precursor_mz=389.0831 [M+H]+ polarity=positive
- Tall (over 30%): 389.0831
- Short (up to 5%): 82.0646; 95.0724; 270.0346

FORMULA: C18H17ClN4O2S
GROUPS: nitrile, sulfonamide, benzene ring, pyridine, pyrrolidine, aryl chloride
SMILES: N#Cc1ccc(N2CC3CCN(S(=O)(=O)c4ccccc4Cl)C3C2)nc1
INSTRUMENT: Orbitrap ID-X
COLLISION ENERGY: 20% (normalized)
